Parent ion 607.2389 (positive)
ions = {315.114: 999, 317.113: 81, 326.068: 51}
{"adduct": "[2M+Na]+", "formula": "C15H20N2O2S", "instrument": "Bruker timsTOF Pro 2", "collision_energy": "stepped 20/40/60 eV", "ccs": "245.4"}
